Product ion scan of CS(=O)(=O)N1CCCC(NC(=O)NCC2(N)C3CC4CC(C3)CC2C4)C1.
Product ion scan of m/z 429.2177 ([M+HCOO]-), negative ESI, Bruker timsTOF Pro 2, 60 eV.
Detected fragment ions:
SHORT, below 5%: 270.2041 384.2026
MEDIUM, 5-30%: 78.9849 121.0218 205.1333 305.2319 306.2335 340.2074
TALL, above 30% of base peak: 93.9953 177.0695
